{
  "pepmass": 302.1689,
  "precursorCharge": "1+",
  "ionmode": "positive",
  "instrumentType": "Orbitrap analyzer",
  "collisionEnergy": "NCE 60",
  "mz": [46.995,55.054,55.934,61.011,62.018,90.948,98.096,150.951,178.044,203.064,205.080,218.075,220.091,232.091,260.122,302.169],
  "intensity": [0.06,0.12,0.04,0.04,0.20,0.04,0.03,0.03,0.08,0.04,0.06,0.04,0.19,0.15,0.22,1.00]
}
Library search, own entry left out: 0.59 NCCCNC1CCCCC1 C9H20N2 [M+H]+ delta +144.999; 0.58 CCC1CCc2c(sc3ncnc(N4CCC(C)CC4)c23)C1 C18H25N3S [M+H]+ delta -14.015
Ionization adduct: [M+H]+
Which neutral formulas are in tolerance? C17H23N3S (+1.2 ppm), C13H26ClF2NO2 (-1.3 ppm), C16H25ClFNO (+2.5 ppm), C16H28ClNS (-4.9 ppm); 12 CHNOPSFCl formulas within 5 ppm
So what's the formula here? C17H23N3S
Which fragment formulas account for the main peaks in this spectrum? 260.122 C14H18N3S+, 232.091 C12H14N3S+, 220.091 C11H14N3S+
Structure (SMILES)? CC1CCc2c(sc3ncnc(N4CCCCCC4)c23)C1
State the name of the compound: 4-(1-azepanyl)-7-methyl-5,6,7,8-tetrahydro[1]benzothieno[2,3-d]pyrimidine
